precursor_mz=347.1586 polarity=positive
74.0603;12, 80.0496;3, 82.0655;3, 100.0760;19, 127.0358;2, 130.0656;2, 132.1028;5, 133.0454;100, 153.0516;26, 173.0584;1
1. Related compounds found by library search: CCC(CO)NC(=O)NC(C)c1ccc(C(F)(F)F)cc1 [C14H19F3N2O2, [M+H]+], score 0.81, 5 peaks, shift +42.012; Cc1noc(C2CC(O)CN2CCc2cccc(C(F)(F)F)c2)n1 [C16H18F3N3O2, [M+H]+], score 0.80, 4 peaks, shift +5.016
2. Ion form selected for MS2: [M+H]+
3. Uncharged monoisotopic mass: 346.1504
4. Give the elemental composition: C16H21F3N2O3
5. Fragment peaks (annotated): 153.0516 C9H7F2+; 132.1028 C6H14NO2+; 100.0760 C5H10NO+; 82.0655 C5H8N+; 74.0603 C3H8NO+
6. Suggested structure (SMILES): COCC1CN(C(=O)NC(C)c2ccccc2C(F)(F)F)CCO1
7. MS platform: Bruker timsTOF Pro 2
8. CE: 60 eV
9. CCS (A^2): 172.1
